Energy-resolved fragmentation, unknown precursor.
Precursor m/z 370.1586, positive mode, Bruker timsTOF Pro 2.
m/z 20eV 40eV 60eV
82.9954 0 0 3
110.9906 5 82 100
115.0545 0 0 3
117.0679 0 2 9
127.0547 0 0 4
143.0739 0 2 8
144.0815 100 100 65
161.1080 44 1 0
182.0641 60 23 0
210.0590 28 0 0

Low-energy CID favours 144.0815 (C10H10N+), whereas high-energy CID favours 110.9906 (C5H3OS+).
1. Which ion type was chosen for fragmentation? [M+H]+
2. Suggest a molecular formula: C20H23N3O2S
3. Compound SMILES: CC(C)C(NC(=O)c1cccs1)C(=O)NCCc1c[nH]c2ccccc12
